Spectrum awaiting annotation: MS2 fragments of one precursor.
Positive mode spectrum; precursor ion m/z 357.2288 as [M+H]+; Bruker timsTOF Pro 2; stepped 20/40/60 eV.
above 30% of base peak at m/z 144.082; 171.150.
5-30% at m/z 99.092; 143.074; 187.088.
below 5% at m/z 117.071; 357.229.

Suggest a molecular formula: C20H28N4O2
Top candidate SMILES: O=C(NCCc1cc2ccccc2[nH]1)N1CCN(C2CCOCC2)CC1
